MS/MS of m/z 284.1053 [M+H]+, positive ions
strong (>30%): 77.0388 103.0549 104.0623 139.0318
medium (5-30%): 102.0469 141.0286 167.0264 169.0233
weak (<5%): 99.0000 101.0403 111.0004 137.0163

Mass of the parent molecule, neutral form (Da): 283.0975
Which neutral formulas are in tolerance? C13H10FN7 (-0.5 ppm), C14H18ClNO3 (+1.8 ppm), C12H14FN3O4 (+4.2 ppm), C9H19Cl2N5O (+4.8 ppm), C8H13N9OS (+5.8 ppm); 28 CHNOPSFCl formulas within 10 ppm
Based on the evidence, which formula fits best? C14H18ClNO3
Precursor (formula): C14H19ClNO3+
Fragmentation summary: 167.0264 C9H8ClO+, 139.0318 C8H8Cl+, 104.0623 C8H8+, 103.0549 C8H7+, 77.0388 C6H5+
What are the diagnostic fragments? 77.0388 = phenyl
Sum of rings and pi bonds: 6
Give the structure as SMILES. COC(=O)CC(C)NC(=O)c1cc(C)c(C)cc1Cl
MS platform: Bruker timsTOF Pro 2
Which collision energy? 60 eV
Collision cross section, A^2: 162.1
